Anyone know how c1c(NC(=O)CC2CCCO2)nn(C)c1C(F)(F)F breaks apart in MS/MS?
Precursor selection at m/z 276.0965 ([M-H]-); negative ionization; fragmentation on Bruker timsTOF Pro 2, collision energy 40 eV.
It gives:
ions = [
    (276.0982,5.7,"C11H13F3N3O2-"),
    (176.0126,21.2),
    (176.0081,100.0,"C5HF3N3O-"),
    (164.0442,7.6,"C5H5F3N3-"),
    (149.0202,50.8),
    (100.0044,17.9)
]
Collision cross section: 162.0
